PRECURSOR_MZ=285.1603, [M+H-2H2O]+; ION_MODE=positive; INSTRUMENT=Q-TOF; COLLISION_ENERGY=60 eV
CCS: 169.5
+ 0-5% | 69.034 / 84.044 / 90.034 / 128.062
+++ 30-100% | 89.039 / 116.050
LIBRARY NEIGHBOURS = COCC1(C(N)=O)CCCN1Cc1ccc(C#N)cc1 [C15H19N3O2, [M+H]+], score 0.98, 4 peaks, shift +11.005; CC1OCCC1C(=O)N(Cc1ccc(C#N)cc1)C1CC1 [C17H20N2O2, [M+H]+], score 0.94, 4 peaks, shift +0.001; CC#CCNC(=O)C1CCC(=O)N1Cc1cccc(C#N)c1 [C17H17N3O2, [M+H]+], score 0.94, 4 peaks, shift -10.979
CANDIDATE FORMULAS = C17H24N2O4 (+1.7 ppm), C20H23F3 (-3.2 ppm), C15H23F3N2O2 (+9.3 ppm); 26 CHNOPSFCl formulas within 10 ppm
FORMULA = C17H24N2O4
PRECURSOR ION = C17H21N2O2+
FRAGMENTS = 116.050 C8H6N+; 90.034 C6H4N+; 89.039 C7H5+
SMILES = O=C(COCC1CCCO1)NC1CCCOC1c1ccncc1
